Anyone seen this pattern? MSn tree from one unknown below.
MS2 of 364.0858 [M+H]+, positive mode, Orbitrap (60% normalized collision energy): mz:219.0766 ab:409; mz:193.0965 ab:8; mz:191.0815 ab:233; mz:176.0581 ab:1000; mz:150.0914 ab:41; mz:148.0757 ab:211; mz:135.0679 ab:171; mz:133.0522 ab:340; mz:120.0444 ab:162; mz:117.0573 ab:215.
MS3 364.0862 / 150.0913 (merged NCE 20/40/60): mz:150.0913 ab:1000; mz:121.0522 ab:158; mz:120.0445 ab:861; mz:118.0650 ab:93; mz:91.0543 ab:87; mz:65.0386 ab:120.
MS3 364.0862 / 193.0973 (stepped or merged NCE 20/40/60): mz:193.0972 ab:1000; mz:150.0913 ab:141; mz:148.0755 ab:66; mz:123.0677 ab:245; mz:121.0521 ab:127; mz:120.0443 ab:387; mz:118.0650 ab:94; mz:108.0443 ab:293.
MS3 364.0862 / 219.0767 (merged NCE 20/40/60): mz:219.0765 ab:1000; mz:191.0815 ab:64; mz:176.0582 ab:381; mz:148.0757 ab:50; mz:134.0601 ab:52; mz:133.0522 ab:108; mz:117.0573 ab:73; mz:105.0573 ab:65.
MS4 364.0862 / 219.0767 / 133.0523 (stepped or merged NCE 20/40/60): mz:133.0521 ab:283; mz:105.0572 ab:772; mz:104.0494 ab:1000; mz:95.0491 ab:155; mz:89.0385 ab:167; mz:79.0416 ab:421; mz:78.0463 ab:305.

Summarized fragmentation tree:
C17H16ClFN3O3+, minus C8H4ClFN2O2 gives C9H12NO+
C17H16ClFN3O3+, minus C7H3ClFNO gives C10H13N2O2+
C17H16ClFN3O3+, minus C6H5ClFN gives C11H11N2O3+, minus C3H4NO2 gives C8H7NO+
FORMULA	C17H15ClFN3O3
SMILES	COc1ccc(C(=O)Nc2cccc(F)c2Cl)cc1N1CCNC1=O
